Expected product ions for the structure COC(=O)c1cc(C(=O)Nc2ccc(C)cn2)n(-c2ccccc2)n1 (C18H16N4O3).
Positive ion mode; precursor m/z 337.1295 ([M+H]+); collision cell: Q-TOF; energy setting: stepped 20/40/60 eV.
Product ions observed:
337.1305 999
319.1202 322
305.1038 403
229.0616 454
197.0359 185
171.0561 380
116.0501 102
92.0503 154
